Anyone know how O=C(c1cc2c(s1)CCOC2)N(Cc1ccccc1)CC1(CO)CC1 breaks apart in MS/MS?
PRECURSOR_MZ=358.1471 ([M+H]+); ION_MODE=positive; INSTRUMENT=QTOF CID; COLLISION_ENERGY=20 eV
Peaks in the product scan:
+++, 30-100%: 174.1284 / 358.1490. ++, 5-30%: 91.0553 / 167.0162 / 145.1018 / 251.0745. +, 0-5%: 129.0706 / 146.0973.
